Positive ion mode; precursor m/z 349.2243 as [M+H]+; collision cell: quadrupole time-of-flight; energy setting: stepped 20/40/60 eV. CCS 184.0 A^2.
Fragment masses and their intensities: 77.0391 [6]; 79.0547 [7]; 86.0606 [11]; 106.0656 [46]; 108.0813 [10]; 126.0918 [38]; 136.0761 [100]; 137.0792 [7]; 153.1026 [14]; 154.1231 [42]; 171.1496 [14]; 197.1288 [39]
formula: C18H28N4O3
rdbe: 7
groups: lactam, methoxy, urea, pyridine
name: 1-[(2-methoxy-6-methylpyridin-3-yl)methyl]-3-[3-(2-oxopyrrolidin-1-yl)pentyl]urea
smiles: CCC(CCNC(=O)NCc1ccc(C)nc1OC)N1CCCC1=O
